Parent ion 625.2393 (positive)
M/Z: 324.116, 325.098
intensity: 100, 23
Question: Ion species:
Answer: [2M+Na]+
Question: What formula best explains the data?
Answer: C16H19N3OS
Question: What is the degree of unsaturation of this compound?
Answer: 9
Question: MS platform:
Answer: Bruker timsTOF Pro 2
Question: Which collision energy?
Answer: 20 eV
Question: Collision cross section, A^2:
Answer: 259.8
